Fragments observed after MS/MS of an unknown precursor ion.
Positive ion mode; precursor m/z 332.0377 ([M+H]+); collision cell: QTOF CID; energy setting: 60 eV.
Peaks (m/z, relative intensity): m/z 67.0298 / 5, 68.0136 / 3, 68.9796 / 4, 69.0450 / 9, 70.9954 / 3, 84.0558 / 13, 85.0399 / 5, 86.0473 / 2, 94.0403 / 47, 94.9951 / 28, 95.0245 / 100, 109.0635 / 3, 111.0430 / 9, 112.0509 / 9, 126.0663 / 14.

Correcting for [M+H]+, the parent compound comes out at 332.0377 - 1.0073 = 331.0304 Da.
Even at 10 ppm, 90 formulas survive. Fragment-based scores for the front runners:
C12H9N7OS2 -1.7 ppm, 100%
C7H9F4N7S2 +2.2 ppm, 100%
C11H13N3O5S2 +2.3 ppm, 100%
Coverage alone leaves C11H13N3O5S2 and C12H9N7OS2 tied. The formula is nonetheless C11H13N3O5S2 (+2.3 ppm, RDBE 7).
Fragment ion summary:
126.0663 C5H8N3O+, loss of C6H6O4S2
112.0509 C4H6N3O+, loss of C7H8O4S2
95.0245 C4H3N2O+, loss of C7H11NO4S2
94.9951 C5H3S+, loss of C6H11N3O5S
94.0403 C4H4N3+, loss of C7H10O5S2
84.0558 C3H6N3+, loss of C8H8O5S2
69.0450 C3H5N2+, loss of C8H9NO5S2
Assigned: 5-[(3-methoxy-1-methyl-1H-pyrazol-4-yl)sulfamoyl]-3-methylthiophene-2-carboxylic acid / C11H13N3O5S2 / COc1nn(C)cc1NS(=O)(=O)c1cc(C)c(C(=O)O)s1
